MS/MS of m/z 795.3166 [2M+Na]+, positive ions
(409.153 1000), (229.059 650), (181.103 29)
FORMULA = C24H22N2O3
PRECURSOR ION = C48H44N4NaO6+
GROUPS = amide; carbamate; benzene ring
SMILES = CC(NC(=O)c1cccc(N2CCOC2=O)c1)(c1ccccc1)c1ccccc1
INSTRUMENT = Bruker timsTOF Pro 2
COLLISION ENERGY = 60 eV
CCS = 277.3
